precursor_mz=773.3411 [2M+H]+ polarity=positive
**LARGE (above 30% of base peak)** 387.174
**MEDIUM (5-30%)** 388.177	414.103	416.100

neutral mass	386.1664
formula	C21H26N2O3S
instrument	Bruker timsTOF Pro 2
collision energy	40 eV
ccs	278.8
